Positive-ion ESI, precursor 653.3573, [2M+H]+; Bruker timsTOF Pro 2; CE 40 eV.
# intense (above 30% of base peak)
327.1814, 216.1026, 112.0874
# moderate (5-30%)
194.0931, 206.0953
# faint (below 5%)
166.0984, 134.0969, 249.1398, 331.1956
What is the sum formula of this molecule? C18H22N4O2. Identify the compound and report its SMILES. Cc1cccc(N2CC(C(=O)Nc3[nH]nc(C)c3C)CC2=O)c1C.
